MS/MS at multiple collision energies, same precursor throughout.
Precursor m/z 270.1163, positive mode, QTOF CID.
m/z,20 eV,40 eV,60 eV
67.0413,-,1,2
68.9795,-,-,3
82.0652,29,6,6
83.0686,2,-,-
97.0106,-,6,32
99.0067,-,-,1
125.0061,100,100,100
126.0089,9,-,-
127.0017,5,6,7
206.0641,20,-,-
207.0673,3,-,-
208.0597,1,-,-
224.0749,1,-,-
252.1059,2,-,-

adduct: [M+H]+
fragments: 206.0641 C11H12NOS+, 125.0061 C6H5OS+, 97.0106 C5H5S+, 82.0652 C5H8N+
formula: C13H19NO3S
smiles: CCOC1CC(O)(CNC(=O)c2ccc(C)s2)C1
